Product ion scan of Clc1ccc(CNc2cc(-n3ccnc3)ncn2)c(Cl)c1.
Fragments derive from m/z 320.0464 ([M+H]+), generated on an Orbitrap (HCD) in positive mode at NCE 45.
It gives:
- dominant (above 30% of base peak): 158.9761
- intermediate (5-30%): 320.0461	69.0445	224.9980
- minor (below 5%): 161.0695
